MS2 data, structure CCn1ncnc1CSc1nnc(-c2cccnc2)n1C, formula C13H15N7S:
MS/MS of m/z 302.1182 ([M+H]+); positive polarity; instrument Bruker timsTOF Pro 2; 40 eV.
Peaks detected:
82.041	25
96.056	2
105.045	4
108.057	3
110.072	33
114.013	38
120.056	5
142.044	41
161.083	100
191.039	5
227.104	2
Collision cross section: 170.7
